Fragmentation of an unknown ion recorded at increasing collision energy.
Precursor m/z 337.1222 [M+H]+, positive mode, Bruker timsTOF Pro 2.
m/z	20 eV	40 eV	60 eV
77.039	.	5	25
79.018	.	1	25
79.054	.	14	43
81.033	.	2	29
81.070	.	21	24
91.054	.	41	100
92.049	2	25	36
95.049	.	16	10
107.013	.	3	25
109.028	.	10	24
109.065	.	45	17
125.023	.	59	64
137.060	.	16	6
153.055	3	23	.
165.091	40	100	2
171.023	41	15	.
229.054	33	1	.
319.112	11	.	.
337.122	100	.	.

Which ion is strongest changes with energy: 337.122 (C16H21N2O4S+) at the low end, 91.054 (C7H7+) at the high end.
Q: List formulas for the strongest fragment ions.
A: 319.112 C16H19N2O3S+; 229.054 C10H13O4S+; 165.091 C10H13O2+; 137.060 C8H9O2+; 109.065 C7H9O+; 92.049 C6H6N+; 91.054 C7H7+; 77.039 C6H5+
Q: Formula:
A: C16H20N2O4S
Q: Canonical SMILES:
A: CCOc1ccc(S(=O)(=O)NCc2ccccn2)cc1OCC
